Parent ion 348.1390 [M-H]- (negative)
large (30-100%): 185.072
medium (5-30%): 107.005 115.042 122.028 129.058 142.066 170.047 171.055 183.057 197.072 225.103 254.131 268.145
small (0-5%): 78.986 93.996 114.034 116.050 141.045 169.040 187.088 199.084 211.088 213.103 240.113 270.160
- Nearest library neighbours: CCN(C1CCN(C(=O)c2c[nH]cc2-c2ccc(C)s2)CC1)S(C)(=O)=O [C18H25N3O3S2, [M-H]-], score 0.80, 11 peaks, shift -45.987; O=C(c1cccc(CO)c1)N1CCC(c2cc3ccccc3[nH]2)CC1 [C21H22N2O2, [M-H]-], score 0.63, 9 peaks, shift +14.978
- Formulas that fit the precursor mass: C17H23N3O3S (+0.8 ppm), C14H25Cl2N5O (+7.6 ppm), C11H23ClF3N5O2 (-8.5 ppm); 60 CHNOPSFCl formulas within 10 ppm
- Write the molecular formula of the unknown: C17H23N3O3S
- Unsaturation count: 8
- Can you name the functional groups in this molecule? amide, sulfonamide, benzene ring, indole, piperidine
- Any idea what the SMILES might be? CCN(C1CCN(C(=O)c2ccc3cc[nH]c3c2)CC1)S(C)(=O)=O
- Instrument: Bruker timsTOF Pro 2
- CE: 60 eV
- Collision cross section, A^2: 191.3
